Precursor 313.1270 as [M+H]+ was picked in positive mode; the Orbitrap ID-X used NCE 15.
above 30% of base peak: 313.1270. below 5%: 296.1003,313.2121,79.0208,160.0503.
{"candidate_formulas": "C14H15F3N4O (-0.2 ppm), C12H20N6S2 (+2.0 ppm), C11H25ClN4S2 (-3.8 ppm), C11H16F4N4O2 (-3.9 ppm); 23 CHNOPSFCl formulas within 5 ppm", "formula": "C14H15F3N4O", "smiles": "CC(C)(C)C(NC(=O)c1ccnc2nccnc12)C(F)(F)F"}
